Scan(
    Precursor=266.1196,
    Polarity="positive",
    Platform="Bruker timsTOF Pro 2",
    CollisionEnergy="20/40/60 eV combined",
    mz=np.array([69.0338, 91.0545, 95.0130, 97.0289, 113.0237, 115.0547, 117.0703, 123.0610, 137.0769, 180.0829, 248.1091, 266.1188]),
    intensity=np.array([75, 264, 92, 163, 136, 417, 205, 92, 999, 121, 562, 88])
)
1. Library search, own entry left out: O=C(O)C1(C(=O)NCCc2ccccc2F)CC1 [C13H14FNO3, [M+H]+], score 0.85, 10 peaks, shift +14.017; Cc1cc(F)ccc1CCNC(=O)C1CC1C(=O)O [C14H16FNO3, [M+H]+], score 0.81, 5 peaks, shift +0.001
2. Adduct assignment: [M+H]+
3. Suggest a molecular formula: C14H16FNO3
4. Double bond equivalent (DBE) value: 7
5. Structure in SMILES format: Cc1cc(F)ccc1CCNC(=O)C1(C(=O)O)CC1
